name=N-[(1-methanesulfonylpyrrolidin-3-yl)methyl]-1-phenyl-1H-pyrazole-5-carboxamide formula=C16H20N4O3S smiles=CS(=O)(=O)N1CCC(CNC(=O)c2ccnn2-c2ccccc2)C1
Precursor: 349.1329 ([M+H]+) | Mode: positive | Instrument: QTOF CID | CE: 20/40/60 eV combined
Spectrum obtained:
89.0396 ; intensité 3
116.0504 ; intensité 12
130.0294 ; intensité 2
142.0535 ; intensité 4
143.0606 ; intensité 3 C9H7N2+
144.0451 ; intensité 4
145.0417 ; intensité 2 C5H9N2OS+
145.0769 ; intensité 7 C9H9N2+
171.0566 ; intensité 100 C10H7N2O+
349.1339 ; intensité 64 C16H21N4O3S+
CCS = 174.9
